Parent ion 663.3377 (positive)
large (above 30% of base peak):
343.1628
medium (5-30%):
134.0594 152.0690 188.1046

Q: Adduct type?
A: [2M+Na]+
Q: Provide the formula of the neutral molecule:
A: C17H24N2O4
Q: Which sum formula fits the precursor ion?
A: C34H48N4NaO8+
Q: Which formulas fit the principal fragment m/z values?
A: 343.1628 C17H24N2NaO4+, 188.1046 C10H15NNaO+, 152.0690 C6H11NNaO2+
Q: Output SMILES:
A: COCC(Cc1ccccc1)NC(=O)N1CCCC(C(=O)O)C1
Q: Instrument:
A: Bruker timsTOF Pro 2
Q: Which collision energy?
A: 60 eV
Q: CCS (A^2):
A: 248.7
